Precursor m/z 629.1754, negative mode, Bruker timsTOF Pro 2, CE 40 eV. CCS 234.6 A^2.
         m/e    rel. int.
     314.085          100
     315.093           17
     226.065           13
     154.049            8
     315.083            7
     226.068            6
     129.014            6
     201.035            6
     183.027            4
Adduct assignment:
[2M-H]-
Neutral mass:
315.0918
Write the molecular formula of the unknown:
C14H15F2NO5
Major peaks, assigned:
314.085 C14H14F2NO5-, 226.068 C11H10F2NO2-
Propose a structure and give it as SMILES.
CC(Oc1ccc(F)c(F)c1)C(=O)N1CCOC(C(=O)O)C1
